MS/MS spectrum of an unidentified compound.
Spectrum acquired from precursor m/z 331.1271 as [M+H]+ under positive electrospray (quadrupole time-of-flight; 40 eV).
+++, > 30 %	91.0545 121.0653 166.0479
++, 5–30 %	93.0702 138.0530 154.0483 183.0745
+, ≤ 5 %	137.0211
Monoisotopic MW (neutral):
330.1191
What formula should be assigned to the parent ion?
C15H18F3N2O3+
For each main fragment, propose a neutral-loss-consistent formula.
183.0745 C6H10F3N2O+; 166.0479 C6H7F3NO+; 154.0483 C5H7F3NO+; 138.0530 C5H7F3N+; 137.0211 C5H4F3O+; 121.0653 C8H9O+; 93.0702 C7H9+; 91.0545 C7H7+
Which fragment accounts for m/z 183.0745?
C6H10F3N2O+
Anyone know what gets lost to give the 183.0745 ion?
C9H8O2
What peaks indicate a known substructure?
91.0545 = benzyl/tropylium
Provide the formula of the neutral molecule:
C15H17F3N2O3
Index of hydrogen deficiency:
7
Which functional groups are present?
amide; methoxy; benzene ring; pyrrolidine; trifluoromethyl
What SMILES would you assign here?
COc1ccccc1CC(=O)N1CC(C(N)=O)C(C(F)(F)F)C1
Compound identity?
(3S,4S)-1-[2-(2-methoxyphenyl)acetyl]-4-(trifluoromethyl)pyrrolidine-3-carboxamide
